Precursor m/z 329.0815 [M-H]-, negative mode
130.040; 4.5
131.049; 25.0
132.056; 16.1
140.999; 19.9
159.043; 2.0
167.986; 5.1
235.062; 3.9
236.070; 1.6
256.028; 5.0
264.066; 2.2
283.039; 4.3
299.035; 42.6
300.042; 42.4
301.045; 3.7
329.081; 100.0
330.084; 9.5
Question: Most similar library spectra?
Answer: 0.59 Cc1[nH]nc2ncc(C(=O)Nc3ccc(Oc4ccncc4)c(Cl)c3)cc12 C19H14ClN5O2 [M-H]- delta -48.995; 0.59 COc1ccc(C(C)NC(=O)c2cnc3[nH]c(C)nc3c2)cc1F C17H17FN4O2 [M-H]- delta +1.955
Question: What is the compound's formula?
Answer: C16H15ClN4O2
Question: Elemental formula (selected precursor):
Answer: C16H14ClN4O2-
Question: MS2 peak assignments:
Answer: 300.042 C14H9ClN4O2-; 299.035 C14H8ClN4O2-; 283.039 C14H8ClN4O-; 256.028 C13H7ClN3O-; 235.062 C13H7N4O-; 167.986 C7H3ClNO2-; 132.056 C7H6N3-; 130.040 C7H4N3-
Question: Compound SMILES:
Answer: CCOc1c(Cl)cccc1NC(=O)c1cnc2[nH]c(C)nc2c1
Question: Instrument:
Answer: Bruker timsTOF Pro 2
Question: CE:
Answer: 20/40/60 eV combined
Question: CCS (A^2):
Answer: 179.5
